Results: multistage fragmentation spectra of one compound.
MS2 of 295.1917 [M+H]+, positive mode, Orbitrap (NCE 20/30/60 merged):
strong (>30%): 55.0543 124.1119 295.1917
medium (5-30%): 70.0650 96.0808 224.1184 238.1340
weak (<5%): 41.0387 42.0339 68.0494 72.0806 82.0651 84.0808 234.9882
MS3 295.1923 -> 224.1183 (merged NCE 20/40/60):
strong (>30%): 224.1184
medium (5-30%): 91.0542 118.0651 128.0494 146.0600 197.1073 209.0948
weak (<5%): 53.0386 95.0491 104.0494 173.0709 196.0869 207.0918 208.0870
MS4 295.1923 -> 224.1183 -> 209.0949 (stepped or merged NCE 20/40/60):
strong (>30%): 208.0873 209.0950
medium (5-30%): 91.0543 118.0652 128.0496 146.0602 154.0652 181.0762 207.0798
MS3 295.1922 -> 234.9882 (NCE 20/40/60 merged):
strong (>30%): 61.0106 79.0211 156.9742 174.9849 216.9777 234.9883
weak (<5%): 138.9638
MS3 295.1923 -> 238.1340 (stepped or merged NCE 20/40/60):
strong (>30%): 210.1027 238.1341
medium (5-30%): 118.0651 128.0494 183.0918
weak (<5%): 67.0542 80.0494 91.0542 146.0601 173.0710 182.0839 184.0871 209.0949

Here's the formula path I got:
C18H23N4+ -(C4H9N)-> C14H14N3+ -(CH3)-> C13H11N3+
C18H23N4+ -(C3H7N)-> C15H16N3+
Q: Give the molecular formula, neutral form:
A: C18H22N4
Q: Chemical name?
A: N-(1-cyclopropylpiperidin-4-yl)-5-phenylpyrazin-2-amine
Q: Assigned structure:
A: c1ccc(-c2cnc(NC3CCN(C4CC4)CC3)cn2)cc1
